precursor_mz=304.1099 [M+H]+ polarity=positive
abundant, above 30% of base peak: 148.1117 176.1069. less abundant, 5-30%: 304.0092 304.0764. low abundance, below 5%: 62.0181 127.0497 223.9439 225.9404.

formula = C17H18ClNO2
fragments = 176.1069 C11H14NO+; 148.1117 C10H14N+
instrument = Orbitrap ID-X
collision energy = NCE 20
